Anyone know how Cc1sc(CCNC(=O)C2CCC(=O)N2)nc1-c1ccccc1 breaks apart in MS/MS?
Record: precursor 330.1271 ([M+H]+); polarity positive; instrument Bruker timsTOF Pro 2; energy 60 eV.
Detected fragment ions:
mass = [84.0441, 91.0544, 105.0701, 115.0545, 116.0619, 134.0188, 136.0156, 147.0265, 148.0343, 149.0422, 190.0688, 202.0690, 204.0667]
i = [7, 5, 35, 50, 33, 100, 6, 24, 25, 37, 14, 67, 5]
label = ["C4H6NO+", "", "", "", "", "", "", "", "", "", "C11H12NS+", "C12H12NS+", ""]
CCS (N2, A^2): 181.9
